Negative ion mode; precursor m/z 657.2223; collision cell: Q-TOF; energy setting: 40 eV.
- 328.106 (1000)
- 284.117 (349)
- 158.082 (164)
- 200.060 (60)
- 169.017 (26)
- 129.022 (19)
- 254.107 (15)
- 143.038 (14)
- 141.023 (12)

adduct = [2M-H]-
formula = C14H20ClN3O4
fragments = 328.106 C14H19ClN3O4-; 284.117 C13H19ClN3O2-; 200.060 C8H11ClN3O-; 158.082 C7H12NO3-
name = 2-[2-(4-chloro-3,5-dimethyl-1H-pyrazol-1-yl)-N-(oxan-4-yl)acetamido]acetic acid
smiles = Cc1nn(CC(=O)N(CC(=O)O)C2CCOCC2)c(C)c1Cl
